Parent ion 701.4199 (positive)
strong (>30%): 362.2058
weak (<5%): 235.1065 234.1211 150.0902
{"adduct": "[2M+Na]+", "neutral_mass": "339.2158", "formula": "C17H29N3O4", "fragments": "362.2058 C17H29N3NaO4+", "smiles": "CC(C)(C)c1noc(CCCC(=O)NC(C)(C)C(C)(C)C(=O)O)n1", "instrument": "Bruker timsTOF Pro 2", "collision_energy": "40 eV", "ccs": "258.0"}
